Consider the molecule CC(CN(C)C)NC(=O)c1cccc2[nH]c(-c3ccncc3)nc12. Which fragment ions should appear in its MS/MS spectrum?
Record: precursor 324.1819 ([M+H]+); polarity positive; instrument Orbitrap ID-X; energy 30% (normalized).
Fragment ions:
86.096 7
221.082 26
279.124 100
324.182 3
